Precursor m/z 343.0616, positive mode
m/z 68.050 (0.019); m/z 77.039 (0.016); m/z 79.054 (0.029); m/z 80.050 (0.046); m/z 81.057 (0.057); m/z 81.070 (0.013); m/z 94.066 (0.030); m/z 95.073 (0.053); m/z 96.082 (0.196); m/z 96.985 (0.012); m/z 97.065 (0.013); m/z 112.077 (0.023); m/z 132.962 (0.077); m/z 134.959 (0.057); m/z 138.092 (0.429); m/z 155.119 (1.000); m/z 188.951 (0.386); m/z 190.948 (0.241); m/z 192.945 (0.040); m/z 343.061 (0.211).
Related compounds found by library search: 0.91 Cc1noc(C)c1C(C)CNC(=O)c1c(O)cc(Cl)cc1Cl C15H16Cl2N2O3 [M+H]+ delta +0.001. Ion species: [M+H]+. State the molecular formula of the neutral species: C15H16Cl2N2O3. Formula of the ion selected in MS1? C15H17Cl2N2O3+. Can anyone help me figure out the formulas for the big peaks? 188.951 C7H3Cl2O2+, 155.119 C8H15N2O+, 138.092 C8H12NO+. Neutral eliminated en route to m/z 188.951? C8H14N2O. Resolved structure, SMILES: Cc1noc(C)c1CC(C)NC(=O)c1c(O)cc(Cl)cc1Cl. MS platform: Bruker timsTOF Pro 2. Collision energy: stepped 20/40/60 eV. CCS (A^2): 174.8.
